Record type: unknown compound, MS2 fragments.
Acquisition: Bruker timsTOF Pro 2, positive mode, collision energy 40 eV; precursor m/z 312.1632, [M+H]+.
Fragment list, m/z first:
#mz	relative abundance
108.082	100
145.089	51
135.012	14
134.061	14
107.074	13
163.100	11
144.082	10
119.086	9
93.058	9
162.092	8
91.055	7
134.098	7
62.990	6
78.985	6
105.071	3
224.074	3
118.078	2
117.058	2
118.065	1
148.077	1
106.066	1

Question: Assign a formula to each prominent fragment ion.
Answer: 145.089 C10H11N+, 135.012 C4H7O3S+, 108.082 C7H10N+
Question: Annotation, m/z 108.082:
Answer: C7H10N+
Question: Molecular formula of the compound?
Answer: C16H25NO3S
Question: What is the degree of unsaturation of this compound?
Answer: 5
Question: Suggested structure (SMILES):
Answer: CCC(CC)N(C(=O)C(C)S(C)(=O)=O)c1cccc(C)c1
